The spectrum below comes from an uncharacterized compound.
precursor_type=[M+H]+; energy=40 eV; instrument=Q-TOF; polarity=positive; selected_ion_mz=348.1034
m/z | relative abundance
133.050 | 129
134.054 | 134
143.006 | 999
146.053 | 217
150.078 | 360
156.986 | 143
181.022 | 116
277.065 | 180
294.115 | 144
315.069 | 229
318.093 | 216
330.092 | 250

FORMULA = C16H15ClFN5O
SMILES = Cn1ncc2c(NC3CCOC3c3ccc(Cl)c(F)c3)ncnc21
